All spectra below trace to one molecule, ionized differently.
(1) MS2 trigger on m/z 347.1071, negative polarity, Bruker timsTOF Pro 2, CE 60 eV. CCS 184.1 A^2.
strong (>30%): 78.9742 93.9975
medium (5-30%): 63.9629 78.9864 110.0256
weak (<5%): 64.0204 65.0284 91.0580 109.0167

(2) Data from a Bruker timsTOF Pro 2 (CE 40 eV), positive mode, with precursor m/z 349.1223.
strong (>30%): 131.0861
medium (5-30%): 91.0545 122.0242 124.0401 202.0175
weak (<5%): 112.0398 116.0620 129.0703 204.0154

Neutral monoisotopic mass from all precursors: 348.1144 from 347.1071 as [M-H]-; 348.1150 from 349.1223 as [M+H]+.
{"formula": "C17H20N2O4S", "fragments": "from the [M-H]- precursor, 110.0256 C5H4NO2-; 93.9975 CH4NO2S-; 78.9864 CH3O2S-; 78.9742 HNO2S-; 63.9629 O2S-", "smiles": "CS(=O)(=O)NCc1ccc(C(=O)NC2CCCc3ccccc32)o1"}
